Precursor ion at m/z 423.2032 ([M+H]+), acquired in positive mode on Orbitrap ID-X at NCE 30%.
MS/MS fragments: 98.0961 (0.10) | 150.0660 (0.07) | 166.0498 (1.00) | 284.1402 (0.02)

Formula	C23H26N4O4
Fragments	166.0498 C8H8NO3+; 98.0961 C6H12N+
Groups	amide; methoxy; benzene ring; pyridine; piperidine; pyrimidine
Smiles	C1(Cn2c(C)nc3ccccc3c2=O)CCN(C(=O)c2cn(C)c(=O)cc2OC)CC1
